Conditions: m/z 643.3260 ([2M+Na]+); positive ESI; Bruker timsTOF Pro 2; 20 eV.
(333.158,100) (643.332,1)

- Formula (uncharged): C19H22N2O2
- Precursor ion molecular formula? C38H44N4NaO4+
- MS2 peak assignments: 333.158 C19H22N2NaO2+
